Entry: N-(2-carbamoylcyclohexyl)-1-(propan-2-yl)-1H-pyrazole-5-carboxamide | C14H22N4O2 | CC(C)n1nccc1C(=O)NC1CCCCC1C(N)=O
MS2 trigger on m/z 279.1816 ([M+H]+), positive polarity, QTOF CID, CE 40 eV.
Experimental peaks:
dominant [>30%]: 81.071,109.065 | intermediate [5-30%]: 79.055,95.025,112.051 | minor [<5%]: 77.040,220.108
